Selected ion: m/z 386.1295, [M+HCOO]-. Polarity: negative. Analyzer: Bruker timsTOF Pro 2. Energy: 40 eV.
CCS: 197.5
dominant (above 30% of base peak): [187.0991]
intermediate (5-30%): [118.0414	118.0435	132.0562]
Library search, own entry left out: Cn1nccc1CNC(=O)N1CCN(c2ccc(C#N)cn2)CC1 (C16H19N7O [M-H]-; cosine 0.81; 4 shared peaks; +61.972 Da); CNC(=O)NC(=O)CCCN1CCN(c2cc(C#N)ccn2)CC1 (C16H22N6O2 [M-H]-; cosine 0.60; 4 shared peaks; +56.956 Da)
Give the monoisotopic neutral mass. 341.1310
From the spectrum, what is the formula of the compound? C17H19N5OS
Precursor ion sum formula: C18H20N5O3S-
Formula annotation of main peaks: 187.0991 C10H11N4-; 132.0562 C7H6N3-; 118.0414 C6H4N3-
The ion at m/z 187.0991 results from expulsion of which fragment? C8H9NO3S
Proposed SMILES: Cc1ccsc1CNC(=O)N1CCN(c2cc(C#N)ccn2)CC1
Molecule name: 4-(4-cyanopyridin-2-yl)-N-[(3-methylthiophen-2-yl)methyl]piperazine-1-carboxamide
